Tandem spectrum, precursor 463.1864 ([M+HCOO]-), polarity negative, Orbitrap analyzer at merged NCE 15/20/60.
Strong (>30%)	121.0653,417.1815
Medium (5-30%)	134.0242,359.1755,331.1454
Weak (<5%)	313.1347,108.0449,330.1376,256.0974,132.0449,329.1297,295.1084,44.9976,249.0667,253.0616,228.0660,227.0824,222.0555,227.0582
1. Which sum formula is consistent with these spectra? C25H26N2O4
2. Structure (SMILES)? CCOc1ccccc1NC(=O)c1cccc(NC(=O)COc2c(C)cccc2C)c1
